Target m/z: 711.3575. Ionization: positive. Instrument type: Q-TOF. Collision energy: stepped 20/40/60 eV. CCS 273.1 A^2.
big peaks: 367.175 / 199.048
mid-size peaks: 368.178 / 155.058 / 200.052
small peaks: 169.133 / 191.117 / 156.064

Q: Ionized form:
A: [2M+Na]+
Q: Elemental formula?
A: C18H24N4O3
Q: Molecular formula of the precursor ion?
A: C36H48N8NaO6+
Q: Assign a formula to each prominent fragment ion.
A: 367.175 C18H24N4NaO3+; 199.048 C9H8N2NaO2+; 191.117 C11H15N2O+; 169.133 C9H17N2O+; 155.058 C8H8N2Na+
Q: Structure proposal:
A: CCNC(=O)NC1CCC(OC(=O)c2cn3ccc(C)cc3n2)CC1
